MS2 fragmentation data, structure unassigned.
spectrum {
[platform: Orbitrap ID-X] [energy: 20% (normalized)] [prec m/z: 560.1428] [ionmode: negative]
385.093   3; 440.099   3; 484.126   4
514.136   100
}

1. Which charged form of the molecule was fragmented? [M+HCOO]-
2. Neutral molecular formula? C21H24F3N5O5S
3. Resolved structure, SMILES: Cc1[nH]nc(C(F)(F)F)c1Cc1sc2c(c1C(=O)N1CC(C)(O)CO1)c(=O)n(C)c(=O)n2C(C)C
